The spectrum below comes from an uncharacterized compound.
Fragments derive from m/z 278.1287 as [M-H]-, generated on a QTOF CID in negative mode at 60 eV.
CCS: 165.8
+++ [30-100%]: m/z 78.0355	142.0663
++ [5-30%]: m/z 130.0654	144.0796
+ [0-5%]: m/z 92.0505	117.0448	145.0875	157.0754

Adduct [M-H]- -> M = 278.1287 + 1.0073 = 279.1360 Da
Taking C17H17N3O from the 11 candidates at 10 ppm (-4.2 ppm error, RDBE 11).
Peak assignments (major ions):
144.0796 C10H10N-, loss of C7H6N2O
142.0663 C10H8N-, loss of C7H8N2O
130.0654 C9H8N-, loss of C8H8N2O
117.0448 C7H5N2-, loss of C10H11NO
78.0355 C5H4N-, loss of C12H12N2O
Rough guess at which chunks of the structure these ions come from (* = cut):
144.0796 *Cc1c[nH]c2c(C)cccc12
142.0663 *Cc1c[nH]c2c(C)cccc12
130.0654 *c1c[nH]c2c(C)cccc12
78.0355 *c1cccnc1
With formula C17H17N3O, the structure that explains the spectrum is Cc1cccc2c(CC(=O)NCc3cccnc3)c[nH]c12.
